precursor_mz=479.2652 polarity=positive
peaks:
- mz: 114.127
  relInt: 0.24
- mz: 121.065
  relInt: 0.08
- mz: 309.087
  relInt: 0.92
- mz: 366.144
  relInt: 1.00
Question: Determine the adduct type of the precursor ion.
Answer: [M+H]+
Question: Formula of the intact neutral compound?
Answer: C27H34N4O4
Question: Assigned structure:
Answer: CCC1CCCCN1CCCNC(=O)c1ccc2c(=O)n(Cc3ccc(OC)cc3)c(=O)[nH]c2c1
Question: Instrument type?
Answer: Orbitrap ID-X
Question: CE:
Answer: NCE 45%
